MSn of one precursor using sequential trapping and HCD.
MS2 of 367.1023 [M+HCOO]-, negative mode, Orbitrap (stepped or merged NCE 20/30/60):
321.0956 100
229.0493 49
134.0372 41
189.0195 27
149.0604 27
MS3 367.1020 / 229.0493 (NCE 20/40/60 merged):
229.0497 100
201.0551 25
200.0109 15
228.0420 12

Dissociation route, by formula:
C17H19O9-, minus C4H10O5 gives C13H9O4-
Formula	C16H18O7
Class	Naphthopyrans / Naphthopyranones
Np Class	Polyketides; Naphthalenes; Naphthoquinones
Smiles	C(CO)C1CC2(O)C(=O)c3cccc(O)c3C(=O)C2(O)C(C)O1
